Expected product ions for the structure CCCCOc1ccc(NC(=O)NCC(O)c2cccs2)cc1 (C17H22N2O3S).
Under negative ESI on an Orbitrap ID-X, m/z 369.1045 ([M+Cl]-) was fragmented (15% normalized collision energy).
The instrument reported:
(369.1022, 1.00)
(323.1006, 0.41)
(44.9976, 0.22)
(333.1271, 0.16)
(168.0114, 0.13)
